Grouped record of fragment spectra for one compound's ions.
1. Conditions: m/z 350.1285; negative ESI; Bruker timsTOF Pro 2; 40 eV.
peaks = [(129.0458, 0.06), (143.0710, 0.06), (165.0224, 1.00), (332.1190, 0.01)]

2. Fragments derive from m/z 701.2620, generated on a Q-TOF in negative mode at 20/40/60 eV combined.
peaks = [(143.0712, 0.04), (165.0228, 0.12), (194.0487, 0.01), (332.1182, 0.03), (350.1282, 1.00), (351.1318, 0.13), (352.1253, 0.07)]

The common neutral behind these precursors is 351.1358 from 350.1285 as [M-H]-; 351.1346 from 701.2620 as [2M-H]-.
What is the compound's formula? C17H22ClN3O3. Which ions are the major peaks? from the [2M-H]- precursor, 350.1282 C17H21ClN3O3-; 165.0228 C8H6ClN2-; 143.0712 C7H11O3-. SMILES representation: C(=O)(O)C(CNCc1nc2ccc(Cl)cc2n1C)C1CCOCC1.
